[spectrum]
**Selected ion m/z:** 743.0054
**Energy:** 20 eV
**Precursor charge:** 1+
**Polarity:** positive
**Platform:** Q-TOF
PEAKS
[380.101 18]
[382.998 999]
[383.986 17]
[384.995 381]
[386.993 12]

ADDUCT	[2M+Na]+
FORMULA	C15H9ClN4O3S
